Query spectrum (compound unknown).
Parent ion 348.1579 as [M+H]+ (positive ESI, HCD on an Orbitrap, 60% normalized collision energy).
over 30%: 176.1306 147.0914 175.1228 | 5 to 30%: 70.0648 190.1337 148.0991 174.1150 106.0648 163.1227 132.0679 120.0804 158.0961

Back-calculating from [M+H]+, 348.1579 - 1.0073 yields a neutral mass of 347.1506 Da.
32 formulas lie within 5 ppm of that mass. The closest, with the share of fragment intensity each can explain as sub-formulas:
C17H22ClN5O -1.9 ppm, 100%
C18H17N7O +3.4 ppm, 100%
C18H25N3S2 +4.7 ppm, 100%
Product-ion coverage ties C17H22ClN5O with C18H17N7O; formula assigned as C17H22ClN5O (-1.9 ppm, RDBE 9).
Taking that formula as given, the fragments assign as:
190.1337 C11H16N3+, loss of C6H7ClN2O
176.1306 C11H16N2+, loss of C6H7ClN3O
175.1228 C11H15N2+, loss of C6H8ClN3O
174.1150 C11H14N2+, loss of C6H9ClN3O
163.1227 C10H15N2+, loss of C7H8ClN3O
148.0991 C9H12N2+, loss of C8H11ClN3O
147.0914 C9H11N2+, loss of C8H12ClN3O
106.0648 C7H8N+, loss of C10H15ClN4O
70.0648 C4H8N+, loss of C13H15ClN4O; pyrrolinium (proline/pyrrolidine immonium)
Fragment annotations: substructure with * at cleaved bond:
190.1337 *NCc1cc(C)nc(N2CCCC2)c1
176.1306 *Cc1cc(C)nc(N2CCCC2)c1
175.1228 *Cc1cc(C)nc(N2CCCC2)c1
174.1150 *Cc1cc(C)nc(N2CCCC2)c1
Compound: CCOc1nc(NCc2cc(C)nc(N3CCCC3)c2)ncc1Cl; Formula: C17H22ClN5O
